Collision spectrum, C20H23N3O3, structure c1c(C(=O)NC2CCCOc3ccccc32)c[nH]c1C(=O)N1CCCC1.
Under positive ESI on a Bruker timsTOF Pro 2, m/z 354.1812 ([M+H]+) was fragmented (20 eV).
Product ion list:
m/z | I | ion
208.1085 | 999 | C10H14N3O2+
147.0810 | 883 | C10H11O+
354.1820 | 59 | C20H24N3O3+
165.1028 | 51 | C9H13N2O+
191.0820 | 37 | C10H11N2O2+
98.0607 | 37 | C5H8NO+
91.0549 | 24 | C7H7+
Collision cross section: 193.2
